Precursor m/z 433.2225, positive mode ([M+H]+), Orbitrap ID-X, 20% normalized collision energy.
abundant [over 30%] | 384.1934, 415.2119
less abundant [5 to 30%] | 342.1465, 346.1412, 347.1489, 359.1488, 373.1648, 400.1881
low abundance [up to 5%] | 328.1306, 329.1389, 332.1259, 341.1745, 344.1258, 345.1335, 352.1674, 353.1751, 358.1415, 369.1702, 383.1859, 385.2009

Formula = C24H32O7
Smiles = COc1cc2c(c(OC)c1OC)-c1c(cc(OC)c(OC)c1OC)CC(C)(O)C(C)C2
Name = Schisandrin
